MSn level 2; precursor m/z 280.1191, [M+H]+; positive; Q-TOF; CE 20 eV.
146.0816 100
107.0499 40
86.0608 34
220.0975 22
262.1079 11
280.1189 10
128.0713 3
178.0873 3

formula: C14H17NO5
smiles: c1cc(CC(=O)N2CCOCC2CC(=O)O)ccc1O
